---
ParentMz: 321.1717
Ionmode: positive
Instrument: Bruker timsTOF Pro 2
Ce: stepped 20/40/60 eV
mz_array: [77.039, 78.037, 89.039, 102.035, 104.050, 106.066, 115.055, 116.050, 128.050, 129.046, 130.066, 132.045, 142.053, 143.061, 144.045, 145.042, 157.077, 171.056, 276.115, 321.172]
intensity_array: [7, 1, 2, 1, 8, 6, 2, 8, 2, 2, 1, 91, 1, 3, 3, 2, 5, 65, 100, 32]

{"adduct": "[M+H]+", "neutral_losses": "C2H7N (dimethylamine or ethylamine) to 276.115", "formula": "C19H20N4O", "smiles": "CN(C)Cc1ccccc1NC(=O)c1cnn(-c2ccccc2)c1", "name": "N-{2-[(dimethylamino)methyl]phenyl}-1-phenyl-1H-pyrazole-4-carboxamide"}
